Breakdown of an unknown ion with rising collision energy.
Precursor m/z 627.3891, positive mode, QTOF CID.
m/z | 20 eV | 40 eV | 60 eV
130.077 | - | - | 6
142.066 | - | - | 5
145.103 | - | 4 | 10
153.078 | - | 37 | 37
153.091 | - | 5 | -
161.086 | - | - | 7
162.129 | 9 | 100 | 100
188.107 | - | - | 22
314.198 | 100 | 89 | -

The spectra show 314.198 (C17H24N5O+) as the strongest signal at low energy, with 162.129 (C11H16N+) taking its place at high energy.
Q: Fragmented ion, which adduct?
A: [2M+H]+
Q: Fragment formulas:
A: 314.198 C17H24N5O+, 162.129 C11H16N+, 153.078 C6H9N4O+
Q: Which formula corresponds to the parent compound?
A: C17H23N5O
Q: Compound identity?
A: 6-ethyl-N-[(1-ethyl-1H-1,2,3-triazol-4-yl)methyl]-1,2,3,4-tetrahydroisoquinoline-2-carboxamide
Q: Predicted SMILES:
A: C1CN(C(=O)NCc2cn(CC)nn2)Cc2ccc(CC)cc21
